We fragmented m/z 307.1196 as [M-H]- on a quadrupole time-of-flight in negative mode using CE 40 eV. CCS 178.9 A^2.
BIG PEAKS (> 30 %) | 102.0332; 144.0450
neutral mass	308.1273
formula	C17H16N4O2
fragments	144.0450 C9H6NO-
rdbe	12
smiles	CNC(=O)c1cccnc1NCc1cc(-c2ccccc2)on1
